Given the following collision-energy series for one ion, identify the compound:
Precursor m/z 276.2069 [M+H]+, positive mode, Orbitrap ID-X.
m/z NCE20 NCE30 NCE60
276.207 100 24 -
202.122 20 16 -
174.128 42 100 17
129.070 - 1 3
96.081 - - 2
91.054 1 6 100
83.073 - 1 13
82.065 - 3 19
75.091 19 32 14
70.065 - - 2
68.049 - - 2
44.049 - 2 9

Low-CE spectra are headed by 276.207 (C16H26N3O+); high-CE spectra are headed by 91.054 (C7H7+).
FORMULA: C16H25N3O
SMILES: c1ccccc1CC1(C(=O)N(C)N(C)C)CCCNC1
